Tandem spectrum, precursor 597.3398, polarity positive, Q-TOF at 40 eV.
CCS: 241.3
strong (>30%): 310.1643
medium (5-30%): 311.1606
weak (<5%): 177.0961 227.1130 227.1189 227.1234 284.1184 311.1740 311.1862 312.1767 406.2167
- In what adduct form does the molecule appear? [2M+Na]+
- Suggest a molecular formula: C15H21N5O
- Give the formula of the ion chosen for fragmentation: C30H42N10NaO2+
- Assign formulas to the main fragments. 310.1643 C15H21N5NaO+
- Write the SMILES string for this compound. CCC(C)NC(=O)c1ccccc1NCc1nncn1C
